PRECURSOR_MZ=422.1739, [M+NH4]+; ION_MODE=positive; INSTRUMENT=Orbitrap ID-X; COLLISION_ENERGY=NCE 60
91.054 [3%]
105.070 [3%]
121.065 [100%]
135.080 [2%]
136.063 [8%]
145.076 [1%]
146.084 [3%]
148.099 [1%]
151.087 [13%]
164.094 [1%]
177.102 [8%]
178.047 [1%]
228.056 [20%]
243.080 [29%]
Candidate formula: C20H24N2O5S. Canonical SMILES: COc1ccc(CCC(=O)Nc2cc(N3CCCS3(=O)=O)ccc2OC)cc1.
